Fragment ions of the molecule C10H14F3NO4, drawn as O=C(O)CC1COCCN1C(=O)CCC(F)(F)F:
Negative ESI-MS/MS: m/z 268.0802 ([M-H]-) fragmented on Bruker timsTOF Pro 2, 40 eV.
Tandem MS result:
Intense (over 30%) | 79.0058,99.0129,144.0665
Moderate (5 to 30%) | 78.0343,83.0130,120.0441
